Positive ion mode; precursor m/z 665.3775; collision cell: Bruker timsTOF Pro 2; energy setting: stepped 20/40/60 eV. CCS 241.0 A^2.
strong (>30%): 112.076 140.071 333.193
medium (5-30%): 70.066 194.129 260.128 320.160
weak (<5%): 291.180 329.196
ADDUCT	[2M+H]+
NEUTRAL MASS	332.1848
FORMULA	C17H24N4O3
FRAGMENTS	333.193 C17H25N4O3+; 140.071 C7H10NO2+; 112.076 C6H10NO+
DIAGNOSTIC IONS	70.066 = pyrrolinium (proline/pyrrolidine immonium)
RDBE	8
SMILES	N1(C(=O)C2CCCN2C(C)=O)CCC(c2noc(C3CC3)n2)CC1
